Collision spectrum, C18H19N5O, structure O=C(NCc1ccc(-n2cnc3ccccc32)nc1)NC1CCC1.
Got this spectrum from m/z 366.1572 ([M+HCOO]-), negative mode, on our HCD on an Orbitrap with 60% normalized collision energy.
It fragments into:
mass <- c(44.998, 117.045, 194.072)
rel <- c(100.0, 11.4, 6.2)
